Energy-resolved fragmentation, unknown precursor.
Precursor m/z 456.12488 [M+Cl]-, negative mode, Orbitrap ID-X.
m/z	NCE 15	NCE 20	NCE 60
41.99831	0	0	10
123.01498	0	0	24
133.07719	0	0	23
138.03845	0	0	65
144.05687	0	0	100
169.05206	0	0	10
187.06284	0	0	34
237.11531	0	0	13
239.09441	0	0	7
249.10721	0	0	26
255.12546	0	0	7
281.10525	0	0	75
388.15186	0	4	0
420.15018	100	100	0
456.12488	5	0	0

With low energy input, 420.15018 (C22H22N5O2S-) is the prominent product ion; with high energy input, 144.05687 (C8H6N3-) is.
Formula	C22H23N5O2S
Name	N-[3-(METHYLSULFANYL)PHENYL]-1-[5-(PYRIDIN-4-YL)-1H-PYRAZOLE-3-CARBONYL]PIPERIDINE-4-CARBOXAMIDE
Smiles	N1(C(=O)c2cc(-c3ccncc3)n[nH]2)CCC(C(=O)Nc2cccc(SC)c2)CC1
